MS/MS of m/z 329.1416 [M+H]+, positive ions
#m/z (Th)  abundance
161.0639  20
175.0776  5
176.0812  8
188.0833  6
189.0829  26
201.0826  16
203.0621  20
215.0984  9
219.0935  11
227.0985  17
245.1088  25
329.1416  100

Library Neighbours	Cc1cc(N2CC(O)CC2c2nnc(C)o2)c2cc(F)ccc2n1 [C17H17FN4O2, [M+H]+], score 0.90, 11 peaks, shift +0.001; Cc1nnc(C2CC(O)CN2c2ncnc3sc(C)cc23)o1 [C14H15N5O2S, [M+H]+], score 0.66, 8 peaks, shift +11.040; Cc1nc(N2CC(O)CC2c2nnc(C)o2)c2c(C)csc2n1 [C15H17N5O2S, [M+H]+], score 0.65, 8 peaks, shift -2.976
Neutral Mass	328.1336
Formula	C17H17FN4O2
Smiles	Cc1cc(N2CC(O)CC2c2nnc(C)o2)c2cccc(F)c2n1
Name	(3R,5R)-1-(8-fluoro-2-methylquinolin-4-yl)-5-(5-methyl-1,3,4-oxadiazol-2-yl)pyrrolidin-3-ol
Instrument	Bruker timsTOF Pro 2
Collision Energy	stepped 20/40/60 eV
Ccs	175.4
